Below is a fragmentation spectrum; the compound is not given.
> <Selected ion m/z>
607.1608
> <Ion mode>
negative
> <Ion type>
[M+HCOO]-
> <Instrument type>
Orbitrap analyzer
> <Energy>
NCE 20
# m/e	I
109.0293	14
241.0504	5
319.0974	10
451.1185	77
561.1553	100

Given [M+HCOO]-, one obtains M = 607.1608 - 44.9982 = 562.1626 Da.
Of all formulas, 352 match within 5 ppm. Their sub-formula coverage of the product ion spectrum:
C28H24F6N4S 0.0 ppm, 100%
C28H19FN10O3 +0.1 ppm, 100%
C34H26O8 -0.3 ppm, 100%
Result: C34H26O8 (-0.3 ppm, RDBE 22). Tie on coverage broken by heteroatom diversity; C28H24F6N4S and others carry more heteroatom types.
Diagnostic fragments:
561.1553 C34H25O8-, loss of formic acid from the adduct (CH2O2)
451.1185 C28H19O6-, loss of C7H8O4
319.0974 C20H15O4-, loss of C15H12O6
241.0504 C14H9O4-, loss of C21H18O6
109.0293 C6H5O2-, loss of C29H22O8
Substructure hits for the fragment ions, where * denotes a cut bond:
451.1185 *C12Oc3cc(O)ccc3C3CC(C)=CC(c4c(O)cc(-c5cc6ccc(O)cc6o5)cc4O1)C32
319.0974 *c1cc(O)c2c(c1)OC1(*)Oc3cc(O)ccc3C3CC(C)=CC2C31
241.0504 *Oc1cc(-c2cc3ccc(O)cc3o2)cc(O)c1*
109.0293 *c1ccc(O)cc1O
What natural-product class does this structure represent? Shikimates and Phenylpropanoids > Isoflavonoids
The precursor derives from Albanol A (C34H26O8), SMILES CC1=CC2c3c(O)cc(-c4cc5ccc(O)cc5o4)cc3OC3(c4ccc(O)cc4O)Oc4cc(O)ccc4C(C1)C23.
